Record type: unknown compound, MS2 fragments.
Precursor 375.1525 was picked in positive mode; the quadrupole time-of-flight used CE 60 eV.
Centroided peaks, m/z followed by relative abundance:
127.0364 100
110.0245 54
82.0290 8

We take [M+H]+, so the intact neutral weighs 375.1525 - 1.0073 = 374.1452 Da.
Mass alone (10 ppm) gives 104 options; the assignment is C20H20F2N2O3, error +2.7 ppm, RDBE 11.
My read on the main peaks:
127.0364 C7H5F2+, loss of C13H16N2O3
82.0290 C4H4NO+, loss of C16H17F2NO2
Q: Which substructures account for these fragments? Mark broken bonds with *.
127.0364 *Cc1c(F)cccc1F
Structure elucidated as CC(Cc1c(F)cccc1F)NC(=O)CN1C(=O)C2C3C=CC(C3)C2C1=O; its formula is C20H20F2N2O3.
